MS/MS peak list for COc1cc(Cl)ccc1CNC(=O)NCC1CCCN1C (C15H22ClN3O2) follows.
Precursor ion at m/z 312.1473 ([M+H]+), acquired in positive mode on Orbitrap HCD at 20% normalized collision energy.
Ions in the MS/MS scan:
mz[98.0960]=0.20 "C6H12N+"
mz[115.1225]=0.80 "C6H15N2+"
mz[141.1018]=1.00 "C7H13N2O+"
mz[312.1476]=0.32 "C15H23ClN3O2+"
